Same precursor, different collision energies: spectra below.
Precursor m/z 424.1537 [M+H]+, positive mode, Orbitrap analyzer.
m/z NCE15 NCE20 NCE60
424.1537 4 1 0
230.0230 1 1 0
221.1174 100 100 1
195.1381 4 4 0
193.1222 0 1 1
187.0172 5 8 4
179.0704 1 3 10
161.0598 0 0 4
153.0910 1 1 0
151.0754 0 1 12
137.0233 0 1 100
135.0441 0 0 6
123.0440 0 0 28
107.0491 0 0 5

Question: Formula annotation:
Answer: C19H25N3O6S
Question: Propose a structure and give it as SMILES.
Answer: CCCOc1ccc(C(=O)NS(=O)(=O)c2cnn3c2OCCC3)c(OCCC)c1
